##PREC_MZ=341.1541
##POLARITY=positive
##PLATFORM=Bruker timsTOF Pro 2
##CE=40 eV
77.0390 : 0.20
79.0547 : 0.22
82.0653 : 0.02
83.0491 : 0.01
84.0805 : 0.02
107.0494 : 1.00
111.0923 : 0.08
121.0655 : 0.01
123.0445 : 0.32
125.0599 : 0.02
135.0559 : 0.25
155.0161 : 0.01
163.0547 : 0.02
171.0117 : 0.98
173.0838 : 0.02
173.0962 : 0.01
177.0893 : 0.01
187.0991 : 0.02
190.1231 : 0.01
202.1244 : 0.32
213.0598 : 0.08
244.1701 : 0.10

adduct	[M+H]+
candidate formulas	C16H24N2O4S (+3.4 ppm), C14H26F2N2OS2 (+4.0 ppm), C14H27ClFN2O2P (-4.3 ppm), C15H27F2O2PS (+9.1 ppm); 59 CHNOPSFCl formulas within 10 ppm
formula	C16H24N2O4S
fragments	171.0117 C7H7O3S+; 107.0494 C7H7O+; 79.0547 C6H7+
rdbe	6
smiles	Cc1cc(S(=O)(=O)N2CC(C)C(C(N)=O)C2)ccc1OC(C)C
name	(3S,4S)-4-methyl-1-[3-methyl-4-(propan-2-yloxy)benzenesulfonyl]pyrrolidine-3-carboxamide
